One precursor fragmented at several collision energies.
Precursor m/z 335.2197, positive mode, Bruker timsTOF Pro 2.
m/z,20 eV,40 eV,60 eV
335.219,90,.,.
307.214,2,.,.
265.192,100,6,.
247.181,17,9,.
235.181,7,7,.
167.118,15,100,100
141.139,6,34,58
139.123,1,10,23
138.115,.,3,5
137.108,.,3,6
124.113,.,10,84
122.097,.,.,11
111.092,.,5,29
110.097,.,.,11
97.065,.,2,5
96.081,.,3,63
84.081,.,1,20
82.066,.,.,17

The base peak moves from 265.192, C15H25N2O2+, at the lowest energy to 167.118, C9H15N2O+, at the highest.
- Fragmented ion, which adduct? [M+H]+
- Predicted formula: C16H26N6O2
- In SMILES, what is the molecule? CC1CN2CCCC2CN1C(=O)CC1(n2cnnn2)CCOCC1
- Which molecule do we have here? 1-{3-methyl-octahydropyrrolo[1,2-a]pyrazin-2-yl}-2-[4-(1H-1,2,3,4-tetrazol-1-yl)oxan-4-yl]ethan-1-one
